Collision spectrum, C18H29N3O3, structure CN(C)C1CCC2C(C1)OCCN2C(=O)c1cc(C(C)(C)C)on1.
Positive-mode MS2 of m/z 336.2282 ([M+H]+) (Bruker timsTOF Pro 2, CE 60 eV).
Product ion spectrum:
[77.039 : 8 "C6H5+" / 79.054 : 8 "C6H7+" / 81.070 : 4 "C6H9+" / 82.065 : 4 "C5H8N+" / 84.081 : 3 "C5H10N+" / 94.066 : 5 "C6H8N+" / 96.082 : 3 "C6H10N+" / 98.061 : 16 "C5H8NO+" / 106.065 : 2 "C7H8N+" / 108.081 : 4 "C7H10N+" / 110.097 : 7 "C7H12N+" / 111.105 : 2 "C7H13N+" / 124.076 : 6 "C7H10NO+" / 124.112 : 3 "C8H14N+" / 138.092 : 3 "C8H12NO+" / 139.100 : 6 "C8H13NO+" / 151.087 : 33 "C8H11N2O+" / 152.071 : 100 "C8H10NO2+" / 195.112 : 8 "C10H15N2O2+" / 207.113 : 2 "C11H15N2O2+"]
Collision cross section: 192.7
